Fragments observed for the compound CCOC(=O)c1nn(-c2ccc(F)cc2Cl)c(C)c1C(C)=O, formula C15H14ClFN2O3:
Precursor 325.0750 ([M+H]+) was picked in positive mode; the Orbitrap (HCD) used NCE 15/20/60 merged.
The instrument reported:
279.0331 100
170.0167 13
209.0276 13
174.0588 11
43.0178 10
325.0749 8
182.0167 4
297.0436 3
173.0509 2
